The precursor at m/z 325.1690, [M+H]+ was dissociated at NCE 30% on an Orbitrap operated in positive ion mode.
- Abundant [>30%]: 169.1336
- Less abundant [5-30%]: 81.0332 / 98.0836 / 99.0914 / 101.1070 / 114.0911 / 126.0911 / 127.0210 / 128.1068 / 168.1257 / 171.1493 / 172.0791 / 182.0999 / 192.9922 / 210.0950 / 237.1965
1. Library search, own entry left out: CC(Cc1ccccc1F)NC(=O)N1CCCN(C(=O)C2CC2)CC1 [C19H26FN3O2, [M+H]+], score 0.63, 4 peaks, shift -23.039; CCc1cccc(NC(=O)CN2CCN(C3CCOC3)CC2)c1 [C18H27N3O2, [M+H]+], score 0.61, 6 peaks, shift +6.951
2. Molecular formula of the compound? C15H24N4O2S
3. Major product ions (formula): 169.1336 C9H17N2O+; 168.1257 C9H16N2O+; 128.1068 C7H14NO+; 126.0911 C7H12NO+; 114.0911 C6H12NO+; 101.1070 C5H13N2+; 98.0836 C5H10N2+; 81.0332 C5H5O+
4. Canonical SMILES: n1nsc(C(=O)N2CCCN(C3CCOC3)CC2)c1CCC
